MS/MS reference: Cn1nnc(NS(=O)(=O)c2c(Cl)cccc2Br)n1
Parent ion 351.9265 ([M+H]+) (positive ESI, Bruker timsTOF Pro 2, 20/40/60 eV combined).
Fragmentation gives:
INTENSE (30-100%):
99.055 236.878 351.928
MODERATE (5-30%):
109.992 129.965 188.911
